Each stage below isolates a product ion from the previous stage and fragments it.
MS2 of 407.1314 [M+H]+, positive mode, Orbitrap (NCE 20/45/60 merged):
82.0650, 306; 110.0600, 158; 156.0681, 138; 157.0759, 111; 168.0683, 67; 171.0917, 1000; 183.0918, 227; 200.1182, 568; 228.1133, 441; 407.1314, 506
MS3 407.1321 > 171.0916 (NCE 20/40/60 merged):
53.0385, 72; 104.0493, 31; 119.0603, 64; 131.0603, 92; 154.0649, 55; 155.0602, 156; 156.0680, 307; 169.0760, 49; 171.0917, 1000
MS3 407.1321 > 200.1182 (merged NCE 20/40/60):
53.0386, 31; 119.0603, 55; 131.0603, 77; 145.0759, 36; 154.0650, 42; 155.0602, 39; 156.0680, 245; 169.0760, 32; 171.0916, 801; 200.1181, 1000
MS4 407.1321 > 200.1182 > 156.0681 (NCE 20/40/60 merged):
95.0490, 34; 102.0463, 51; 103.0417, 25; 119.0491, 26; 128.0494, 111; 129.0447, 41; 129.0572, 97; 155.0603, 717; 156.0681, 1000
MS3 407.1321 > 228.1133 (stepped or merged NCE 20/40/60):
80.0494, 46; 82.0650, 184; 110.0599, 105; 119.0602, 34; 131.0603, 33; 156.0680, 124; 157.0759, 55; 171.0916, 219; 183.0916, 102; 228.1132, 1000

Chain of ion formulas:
C22H17F2N4O2+ -(C11H6F2N2O2)-> C11H11N2+
C22H17F2N4O2+ -(C10H3F2NO2)-> C12H14N3+ -(C2H6N)-> C10H8N2+
C22H17F2N4O2+ -(C9H3F2NO)-> C13H14N3O+
FORMULA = C22H16F2N4O2
SMILES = C#Cc1cc(F)c(NC(=O)C(=O)N2CC=C(c3c[nH]c4ncccc34)CC2)c(F)c1
